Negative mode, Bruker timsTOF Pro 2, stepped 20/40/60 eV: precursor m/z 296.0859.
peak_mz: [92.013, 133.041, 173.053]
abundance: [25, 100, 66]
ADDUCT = [M-H]-
CANDIDATE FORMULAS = C13H13F2N3O3 (+2.3 ppm), C11H15F4N3S (+3.0 ppm), C9H12FN9S (+3.8 ppm); 36 CHNOPSFCl formulas within 10 ppm
FORMULA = C13H13F2N3O3
FRAGMENTS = 173.053 C7H7F2N2O-; 133.041 C7H5N2O-; 92.013 C5H2NO-
GROUPS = urea, pyridine, furan
SMILES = O=C(NCc1ccco1)Nc1cccc(OCC(F)F)n1
